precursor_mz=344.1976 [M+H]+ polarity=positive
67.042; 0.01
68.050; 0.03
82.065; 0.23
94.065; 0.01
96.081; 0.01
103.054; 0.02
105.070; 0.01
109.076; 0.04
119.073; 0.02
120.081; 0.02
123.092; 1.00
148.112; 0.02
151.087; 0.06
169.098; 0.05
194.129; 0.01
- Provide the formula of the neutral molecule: C19H25N3O3
- Notes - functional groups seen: carboxylic acid; amide; benzene ring; pyrazole
- Can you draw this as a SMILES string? CCN(C(=O)Cc1c(C)nn(C)c1C)C(Cc1ccccc1)C(=O)O
- Putative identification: 2-[N-ethyl-2-(1,3,5-trimethyl-1H-pyrazol-4-yl)acetamido]-3-phenylpropanoic acid
- Which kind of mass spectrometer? Bruker timsTOF Pro 2
- Collision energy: 60 eV
- CCS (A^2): 182.9
